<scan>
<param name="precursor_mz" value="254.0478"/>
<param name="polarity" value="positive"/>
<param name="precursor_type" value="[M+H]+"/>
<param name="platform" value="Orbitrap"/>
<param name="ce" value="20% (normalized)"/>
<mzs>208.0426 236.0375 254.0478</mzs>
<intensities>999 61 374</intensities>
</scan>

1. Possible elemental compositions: C14H8ClN3 (-0.6 ppm), C11H11NO4S (-1.4 ppm), C8H9F2NO6 (+2.9 ppm), C6H11F4NO3S (+3.7 ppm); 11 CHNOPSFCl formulas within 5 ppm
2. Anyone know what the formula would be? C11H11NO4S
3. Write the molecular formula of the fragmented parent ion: C11H12NO4S+
4. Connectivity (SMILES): CC(O)(Cn1ccc2sccc2c1=O)C(=O)O
